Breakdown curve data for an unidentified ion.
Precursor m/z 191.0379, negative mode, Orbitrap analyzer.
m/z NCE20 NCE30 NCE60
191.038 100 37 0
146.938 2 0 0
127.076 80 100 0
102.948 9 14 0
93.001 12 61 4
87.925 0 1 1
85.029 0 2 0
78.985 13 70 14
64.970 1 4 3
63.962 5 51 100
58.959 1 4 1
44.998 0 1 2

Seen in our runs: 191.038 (C7H11O4S-) tops the low-energy scan, 63.962 (O2S-) tops the high-energy scan.
Which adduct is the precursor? [M-H]-. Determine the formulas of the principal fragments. 127.076 C7H11O2-; 93.001 C2H5O2S-; 78.985 CH3O2S-; 63.962 O2S-. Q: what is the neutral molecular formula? C7H12O4S. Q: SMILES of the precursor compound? CC1CC(C(=O)O)CCS1(=O)=O.
